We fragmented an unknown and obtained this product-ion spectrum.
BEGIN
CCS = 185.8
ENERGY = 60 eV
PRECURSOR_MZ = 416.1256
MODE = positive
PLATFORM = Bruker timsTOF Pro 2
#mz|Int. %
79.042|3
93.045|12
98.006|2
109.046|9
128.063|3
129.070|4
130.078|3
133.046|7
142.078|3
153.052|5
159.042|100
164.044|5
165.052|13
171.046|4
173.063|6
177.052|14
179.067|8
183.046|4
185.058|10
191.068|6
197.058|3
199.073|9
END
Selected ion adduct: [M+H]+. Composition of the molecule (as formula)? C18H20F3N3O3S. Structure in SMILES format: NS(=O)(=O)c1cccnc1NCC1(c2cccc(C(F)(F)F)c2)CCOCC1.
